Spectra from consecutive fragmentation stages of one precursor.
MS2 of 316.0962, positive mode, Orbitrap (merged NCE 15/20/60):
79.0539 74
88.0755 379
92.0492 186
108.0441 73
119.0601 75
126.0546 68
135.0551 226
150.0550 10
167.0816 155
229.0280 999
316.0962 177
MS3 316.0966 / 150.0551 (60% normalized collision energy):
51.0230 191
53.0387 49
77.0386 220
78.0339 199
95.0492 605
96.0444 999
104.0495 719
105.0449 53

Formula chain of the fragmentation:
C12H18N3O5S+, minus C4H10N2O3S gives C8H8NO2+
Which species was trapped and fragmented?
[M+H]+
What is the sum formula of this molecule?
C12H17N3O5S
Canonical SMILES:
O=C(O)c1cccc(CCNS(=O)(=O)N2CCOCC2)n1
